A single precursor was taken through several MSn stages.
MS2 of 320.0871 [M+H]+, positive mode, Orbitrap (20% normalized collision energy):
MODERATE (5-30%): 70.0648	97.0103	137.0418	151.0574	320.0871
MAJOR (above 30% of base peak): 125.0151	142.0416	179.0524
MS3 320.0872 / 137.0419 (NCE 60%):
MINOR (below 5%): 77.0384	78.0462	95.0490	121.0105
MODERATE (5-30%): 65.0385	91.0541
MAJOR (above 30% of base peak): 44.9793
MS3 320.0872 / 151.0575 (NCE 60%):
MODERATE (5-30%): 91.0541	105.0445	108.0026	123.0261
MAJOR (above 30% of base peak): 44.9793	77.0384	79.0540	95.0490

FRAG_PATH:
C17H19ClNOS+, minus C9H10ClNO gives C8H9S+
C17H19ClNOS+, minus C8H8ClNO gives C9H11S+
Elemental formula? C17H18ClNOS
SMILES: Cc1ccc(SCCC(=O)NCc2ccccc2Cl)cc1
